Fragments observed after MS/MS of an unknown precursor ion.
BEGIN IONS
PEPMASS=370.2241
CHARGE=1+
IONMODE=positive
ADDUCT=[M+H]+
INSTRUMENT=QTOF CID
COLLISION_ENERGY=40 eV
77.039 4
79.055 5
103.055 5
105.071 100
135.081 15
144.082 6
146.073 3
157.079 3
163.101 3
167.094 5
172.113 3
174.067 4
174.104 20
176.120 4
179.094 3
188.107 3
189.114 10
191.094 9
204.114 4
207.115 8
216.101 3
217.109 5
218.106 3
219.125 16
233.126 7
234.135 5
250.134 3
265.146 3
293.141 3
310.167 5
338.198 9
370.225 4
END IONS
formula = C20H27N5O2
smiles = COCc1cccc(CNC2CCN(c3nc(C(N)=O)nc(C)c3C)C2)c1
